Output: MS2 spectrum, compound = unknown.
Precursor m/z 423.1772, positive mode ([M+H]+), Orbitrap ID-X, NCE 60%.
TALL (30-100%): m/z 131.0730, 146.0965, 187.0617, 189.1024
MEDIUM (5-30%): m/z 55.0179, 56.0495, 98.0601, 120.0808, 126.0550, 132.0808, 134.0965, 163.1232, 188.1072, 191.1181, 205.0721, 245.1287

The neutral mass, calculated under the [M+H]+ assumption, is 423.1772 - 1.0073 = 422.1699 Da.
Filtering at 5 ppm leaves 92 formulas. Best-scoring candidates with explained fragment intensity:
C21H22N6O4 -0.8 ppm, 100%
C16H23ClN10O2 +1.2 ppm, 100%
C15H23N10O3P +1.7 ppm, 100%
Fragment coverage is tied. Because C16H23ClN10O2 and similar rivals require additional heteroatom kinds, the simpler C21H22N6O4 is chosen (-0.8 ppm; RDBE 14).
Breaking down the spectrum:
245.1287 C14H17N2O2+, loss of C7H6N4O2
189.1024 C11H13N2O+, loss of C10H10N4O3
187.0617 C9H7N4O+, loss of C12H16N2O3
146.0965 C10H12N+, loss of C11H11N5O4
134.0965 C9H12N+, loss of C12H11N5O4
132.0808 C9H10N+, loss of C12H13N5O4
131.0730 C9H9N+, loss of C12H14N5O4
126.0550 C6H8NO2+, loss of C15H15N5O2
120.0808 C8H10N+, loss of C13H13N5O4
Structural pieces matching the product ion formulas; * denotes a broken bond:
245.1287 *CCC(=O)N1CCN(c2ccc(C)cc2)C(=O)C1
189.1024 *N1CCN(c2ccc(C)cc2)C(=O)C1
134.0965 *CCN(*)c1ccc(C)cc1
132.0808 *CCN(*)c1ccc(C)cc1
Correct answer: Cc1ccc(N2CCN(C(=O)CCC(=O)Nc3ccc4[nH]c(=O)[nH]c4n3)CC2=O)cc1 with formula C21H22N6O4
